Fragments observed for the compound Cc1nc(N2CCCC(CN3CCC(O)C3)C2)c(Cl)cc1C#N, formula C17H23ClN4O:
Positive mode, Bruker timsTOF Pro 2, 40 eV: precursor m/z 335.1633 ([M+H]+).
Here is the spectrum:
mz Intensity Ion
248.0949 24 C13H15ClN3+
220.0646 6 C11H11ClN3+
206.0483 5 C10H9ClN3+
194.0484 100 C9H9ClN3+
180.0327 14 C8H7ClN3+
167.0377 3 C8H8ClN2+
100.0764 38 C5H10NO+
84.0812 3 C5H10N+
81.0704 2 C6H9+
Ion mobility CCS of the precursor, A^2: 177.8
